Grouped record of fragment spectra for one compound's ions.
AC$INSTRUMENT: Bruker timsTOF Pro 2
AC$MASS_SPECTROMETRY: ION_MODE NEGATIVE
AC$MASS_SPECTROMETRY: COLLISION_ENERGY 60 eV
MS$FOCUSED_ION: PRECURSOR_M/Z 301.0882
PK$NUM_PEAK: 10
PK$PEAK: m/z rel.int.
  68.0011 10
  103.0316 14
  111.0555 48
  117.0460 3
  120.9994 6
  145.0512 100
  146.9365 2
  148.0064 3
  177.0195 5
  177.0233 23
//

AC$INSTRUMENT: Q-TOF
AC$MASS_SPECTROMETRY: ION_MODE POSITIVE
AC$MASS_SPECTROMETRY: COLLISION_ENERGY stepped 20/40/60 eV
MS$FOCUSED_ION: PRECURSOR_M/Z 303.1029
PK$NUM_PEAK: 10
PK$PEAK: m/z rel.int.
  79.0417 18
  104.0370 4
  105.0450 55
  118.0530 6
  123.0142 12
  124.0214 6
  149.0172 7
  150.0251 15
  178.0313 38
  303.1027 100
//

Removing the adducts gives 302.0955 from 301.0882 as [M-H]-; 302.0956 from 303.1029 as [M+H]+.
formula	C13H14N6OS
fragments	from the [M-H]- precursor, 177.0233 C7H5N4S-; 145.0512 C7H5N4-; 111.0555 C5H7N2O-; 68.0011 C2N2O-
smiles	n1c(SCc2noc(C(C)C)n2)n[nH]c1-c1cccnc1
